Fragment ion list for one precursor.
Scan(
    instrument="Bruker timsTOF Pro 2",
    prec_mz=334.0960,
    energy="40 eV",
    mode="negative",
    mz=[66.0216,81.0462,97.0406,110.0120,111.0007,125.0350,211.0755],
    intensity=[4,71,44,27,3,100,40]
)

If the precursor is [M-H]-, then M = 334.0960 + 1.0073 = 335.1033 Da.
Elemental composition C16H18ClN3O3 (-1.2 ppm, RDBE 9), picked from 71 formulas within 10 ppm.
Annotated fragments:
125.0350 C5H5N2O2-, loss of C11H12ClNO
111.0007 C6H4Cl-, loss of C10H13N3O3
97.0406 C4H5N2O-, loss of C12H12ClNO2
81.0462 C4H5N2-, loss of C12H12ClNO3
Annotation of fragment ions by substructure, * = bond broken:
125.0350 *c1cc(C(=O)O)nn1C
111.0007 *c1ccc(Cl)cc1
81.0462 *c1cc(*)n(C)n1
Hence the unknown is CC(C)C(NC(=O)c1cc(C(=O)O)nn1C)c1ccc(Cl)cc1, corresponding to C16H18ClN3O3.
